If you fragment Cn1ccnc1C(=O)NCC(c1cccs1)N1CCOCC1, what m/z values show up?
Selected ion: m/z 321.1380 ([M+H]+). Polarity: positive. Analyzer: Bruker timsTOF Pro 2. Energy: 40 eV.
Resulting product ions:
30-100%: [109.040 [C5H5N2O+]]
5-30%: [83.061 [C4H7N2+],152.017 [C7H6NOS+],178.057 [C9H10N2S+],216.060 [C11H10N3S+],234.070 [C11H12N3OS+]]
0-5%: [127.051,134.007 [C7H4NS+],148.022 [C8H6NS+],191.064 [C10H11N2S+],217.057 [C10H9N4S+]]
